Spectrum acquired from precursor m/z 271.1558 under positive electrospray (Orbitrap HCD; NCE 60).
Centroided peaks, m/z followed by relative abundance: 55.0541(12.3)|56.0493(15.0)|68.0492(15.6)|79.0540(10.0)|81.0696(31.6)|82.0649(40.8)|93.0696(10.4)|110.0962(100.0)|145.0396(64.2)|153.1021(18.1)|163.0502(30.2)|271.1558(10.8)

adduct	[M+H]+
formula	C15H18N4O
smiles	c12ccccc1[nH]nc2C(=O)NC1CN2CCC1CC2
name	Facinicline
